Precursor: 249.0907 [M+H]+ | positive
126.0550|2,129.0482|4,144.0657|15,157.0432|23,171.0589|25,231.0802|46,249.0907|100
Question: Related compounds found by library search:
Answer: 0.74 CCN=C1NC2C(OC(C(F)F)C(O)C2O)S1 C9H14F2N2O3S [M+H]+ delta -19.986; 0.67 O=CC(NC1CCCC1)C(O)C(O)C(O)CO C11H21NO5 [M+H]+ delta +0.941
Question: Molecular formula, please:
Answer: C9H16N2O4S
Question: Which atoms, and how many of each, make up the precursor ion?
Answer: C9H17N2O4S+
Question: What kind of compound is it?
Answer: Carbohydrates and carbohydrate conjugates
Question: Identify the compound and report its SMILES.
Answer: CCNC1=NC2C(OC(CO)C(O)C2O)S1
Question: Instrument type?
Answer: Orbitrap ID-X
Question: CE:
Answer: NCE 20%
